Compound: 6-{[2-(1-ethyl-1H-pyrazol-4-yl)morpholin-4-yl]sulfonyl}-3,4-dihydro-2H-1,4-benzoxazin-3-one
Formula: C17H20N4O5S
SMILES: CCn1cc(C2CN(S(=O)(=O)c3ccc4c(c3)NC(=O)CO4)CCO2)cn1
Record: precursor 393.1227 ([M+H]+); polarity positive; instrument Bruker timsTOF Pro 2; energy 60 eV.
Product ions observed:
150.1032, 74 C8H12N3+
148.0396, 100 C8H6NO2+
125.0715, 53 C6H9N2O+
123.0924, 33 C7H11N2+
121.0715, 34
109.0763, 24 C6H9N2+
106.0291, 56 C6H4NO+
92.0499, 30 C6H6N+
